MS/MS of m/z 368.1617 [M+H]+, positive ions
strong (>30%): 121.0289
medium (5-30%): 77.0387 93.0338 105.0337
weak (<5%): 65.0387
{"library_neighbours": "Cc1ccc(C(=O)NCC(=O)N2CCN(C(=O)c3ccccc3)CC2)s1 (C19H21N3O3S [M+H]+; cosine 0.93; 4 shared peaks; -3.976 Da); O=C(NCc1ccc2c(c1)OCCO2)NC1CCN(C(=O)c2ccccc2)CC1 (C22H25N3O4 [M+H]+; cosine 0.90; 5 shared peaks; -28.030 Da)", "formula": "C20H21N3O4", "precursor_ion": "C20H22N3O4+", "fragments": "121.0289 C7H5O2+; 105.0337 C7H5O+; 93.0338 C6H5O+; 77.0387 C6H5+", "diagnostic_ions": "105.0337 = benzoyl; 77.0387 = phenyl", "rdbe": "12", "groups": "amide; benzene ring; piperazine", "smiles": "NC(=O)COc1ccccc1C(=O)N1CCN(C(=O)c2ccccc2)CC1", "instrument": "Bruker timsTOF Pro 2", "collision_energy": "60 eV", "ccs": "190.8"}
